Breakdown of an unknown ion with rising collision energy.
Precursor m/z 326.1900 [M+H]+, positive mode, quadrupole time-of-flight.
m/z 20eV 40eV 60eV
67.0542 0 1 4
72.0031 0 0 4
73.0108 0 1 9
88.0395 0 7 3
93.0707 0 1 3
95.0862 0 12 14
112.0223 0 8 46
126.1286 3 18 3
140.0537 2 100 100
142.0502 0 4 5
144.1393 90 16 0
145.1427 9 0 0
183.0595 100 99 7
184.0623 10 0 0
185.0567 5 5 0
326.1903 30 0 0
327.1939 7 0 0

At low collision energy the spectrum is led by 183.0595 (C8H11N2OS+); at high energy, 140.0537 (C7H10NS+) takes over.
fragments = 183.0595 C8H11N2OS+, 144.1393 C8H18NO+, 140.0537 C7H10NS+, 126.1286 C8H16N+, 112.0223 C5H6NS+, 95.0862 C7H11+
formula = C16H27N3O2S
name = 1-[(2-hydroxycyclohexyl)methyl]-1-methyl-3-[3-(4-methyl-1,3-thiazol-2-yl)propyl]urea
smiles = Cc1csc(CCCNC(=O)N(C)CC2CCCCC2O)n1
